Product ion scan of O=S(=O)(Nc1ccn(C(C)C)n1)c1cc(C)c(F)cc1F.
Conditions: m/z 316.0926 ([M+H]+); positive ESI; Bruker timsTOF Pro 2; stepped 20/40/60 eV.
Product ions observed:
82.0402;38.7 [C3H4N3+] 83.0480;39.0 127.0359;9.1 [C7H5F2+] 175.0028;15.5 [C7H5F2OS+] 181.0577;19.5 208.0688;18.9 274.0464;65.5 [C10H10F2N3O2S+] 316.0933;100.0 [C13H16F2N3O2S+]
CCS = 166.8
